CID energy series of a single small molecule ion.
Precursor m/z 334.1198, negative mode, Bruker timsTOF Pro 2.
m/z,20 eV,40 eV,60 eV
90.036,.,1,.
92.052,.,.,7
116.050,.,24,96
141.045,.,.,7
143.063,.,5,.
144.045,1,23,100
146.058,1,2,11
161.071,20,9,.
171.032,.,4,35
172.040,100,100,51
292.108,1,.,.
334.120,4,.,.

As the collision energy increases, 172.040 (C10H6NO2-) gives way to 144.045 (C9H6NO-) as the dominant ion.
1. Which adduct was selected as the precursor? [M-H]-
2. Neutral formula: C19H17N3O3
3. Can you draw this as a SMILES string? NC(=O)C1Cc2ccccc2N1C(=O)Cc1ccc2c(c1)NC(=O)C2
4. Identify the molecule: (2S)-1-[2-(2-oxo-2,3-dihydro-1H-indol-6-yl)acetyl]-2,3-dihydro-1H-indole-2-carboxamide
